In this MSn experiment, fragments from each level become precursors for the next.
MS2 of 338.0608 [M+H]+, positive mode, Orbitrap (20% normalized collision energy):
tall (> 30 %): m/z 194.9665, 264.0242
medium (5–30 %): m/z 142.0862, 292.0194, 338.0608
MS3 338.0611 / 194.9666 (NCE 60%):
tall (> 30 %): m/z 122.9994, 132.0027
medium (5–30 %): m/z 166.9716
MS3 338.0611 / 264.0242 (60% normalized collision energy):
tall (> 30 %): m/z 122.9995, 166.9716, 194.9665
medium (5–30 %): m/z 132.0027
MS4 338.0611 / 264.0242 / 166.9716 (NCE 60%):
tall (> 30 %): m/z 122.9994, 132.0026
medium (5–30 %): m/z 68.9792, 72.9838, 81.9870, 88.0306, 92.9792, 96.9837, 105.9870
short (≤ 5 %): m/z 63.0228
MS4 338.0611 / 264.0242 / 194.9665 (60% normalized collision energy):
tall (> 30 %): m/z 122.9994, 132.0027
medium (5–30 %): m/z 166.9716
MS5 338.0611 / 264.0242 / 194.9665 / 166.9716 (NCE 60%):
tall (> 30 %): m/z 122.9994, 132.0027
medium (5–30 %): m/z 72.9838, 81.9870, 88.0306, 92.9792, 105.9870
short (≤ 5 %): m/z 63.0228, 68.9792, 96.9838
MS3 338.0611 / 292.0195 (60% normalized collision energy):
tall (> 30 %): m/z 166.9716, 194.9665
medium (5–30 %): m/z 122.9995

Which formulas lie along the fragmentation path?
C16H17ClNO3S+, minus C7H13NO2 gives C9H4ClOS+
C16H17ClNO3S+, minus C3H6O2 gives C13H11ClNOS+, minus C5H7NO gives C8H4ClS+
C16H17ClNO3S+, minus C3H6O2 gives C13H11ClNOS+, minus C4H7N gives C9H4ClOS+, minus CO gives C8H4ClS+
C16H17ClNO3S+, minus C2H6O gives C14H11ClNO2S+
{"formula": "C16H16ClNO3S", "smiles": "CCOC(=O)C1CCCN1C(=O)c1sc2ccccc2c1Cl"}
